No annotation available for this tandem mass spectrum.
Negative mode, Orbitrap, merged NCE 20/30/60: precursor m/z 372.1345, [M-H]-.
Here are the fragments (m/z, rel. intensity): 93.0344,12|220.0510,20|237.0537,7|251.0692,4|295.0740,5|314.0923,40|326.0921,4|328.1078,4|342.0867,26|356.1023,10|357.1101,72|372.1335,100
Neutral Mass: 373.1426
Precursor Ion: C22H18N3O3-
Formula: C22H19N3O3
Smiles: COc1cc2ncnc(Nc3ccc(Oc4ccccc4)cc3)c2cc1OC
